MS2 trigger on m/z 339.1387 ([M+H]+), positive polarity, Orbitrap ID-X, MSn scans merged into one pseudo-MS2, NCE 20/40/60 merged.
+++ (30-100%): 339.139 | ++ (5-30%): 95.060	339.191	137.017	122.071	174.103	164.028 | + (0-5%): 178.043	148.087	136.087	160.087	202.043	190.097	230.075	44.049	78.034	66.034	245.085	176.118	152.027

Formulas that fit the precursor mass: C17H18N6S (+0.2 ppm), C21H19FO3 (-1.2 ppm), C19H19ClN4 (+4.7 ppm); 32 CHNOPSFCl formulas within 5 ppm. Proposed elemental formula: C17H18N6S. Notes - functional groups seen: pyridine; pyrrolidine; thiazole; pyrimidine. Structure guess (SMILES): Cc1cncnc1N1CC2CN(c3nc4cnccc4s3)CC2C1.
